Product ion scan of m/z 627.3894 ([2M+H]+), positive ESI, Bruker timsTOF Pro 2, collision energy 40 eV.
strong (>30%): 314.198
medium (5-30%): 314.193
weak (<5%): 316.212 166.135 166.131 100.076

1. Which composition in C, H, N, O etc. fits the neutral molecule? C17H23N5O
2. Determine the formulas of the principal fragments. 314.198 C17H24N5O+; 166.135 C9H16N3+
3. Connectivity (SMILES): O=C(C1CCc2[nH]ncc2C1)N1CCC(Cc2ncc[nH]2)CC1
